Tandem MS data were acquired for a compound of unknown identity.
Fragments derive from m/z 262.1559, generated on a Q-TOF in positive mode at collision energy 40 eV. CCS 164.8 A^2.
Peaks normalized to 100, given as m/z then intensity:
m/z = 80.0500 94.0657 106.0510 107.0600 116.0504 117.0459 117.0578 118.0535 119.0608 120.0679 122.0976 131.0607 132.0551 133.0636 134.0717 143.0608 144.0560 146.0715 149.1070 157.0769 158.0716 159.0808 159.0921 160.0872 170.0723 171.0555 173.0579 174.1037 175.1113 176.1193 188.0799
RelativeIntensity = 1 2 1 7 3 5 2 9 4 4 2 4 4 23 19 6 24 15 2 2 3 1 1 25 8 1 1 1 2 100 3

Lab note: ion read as [M+H]+, so M = 262.1559 - 1.0073 = 261.1486 Da.
Within 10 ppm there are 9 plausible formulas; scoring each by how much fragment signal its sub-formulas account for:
C12H24NO3P -2.9 ppm, 47%
C14H19N3O2 +3.4 ppm, 96%
C7H16FN9O +9.3 ppm, 89%
Best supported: C14H19N3O2, mass error +3.4 ppm, RDBE 7.
Diagnostic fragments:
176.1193 C10H14N3+, loss of C4H6O2
170.0723 C10H8N3+, loss of C4H12O2
160.0872 C9H10N3+, loss of C5H10O2
146.0715 C8H8N3+, loss of C6H12O2
144.0560 C8H6N3+, loss of C6H14O2
143.0608 C9H7N2+, loss of C5H13NO2
134.0717 C7H8N3+, loss of C7H12O2
118.0535 C7H6N2+, loss of C7H14NO2
117.0459 C7H5N2+, loss of C7H15NO2
Product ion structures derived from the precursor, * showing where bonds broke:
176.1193 *Nc1cc(C#N)ccc1NCCC
160.0872 *CCNc1ccc(C#N)cc1N*
146.0715 *CNc1ccc(C#N)cc1N*
144.0560 *CNc1ccc(C#N)cc1N*
Everything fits CCCNc1ccc(C#N)cc1NC(=O)C(C)OC, a C14H19N3O2 molecule.
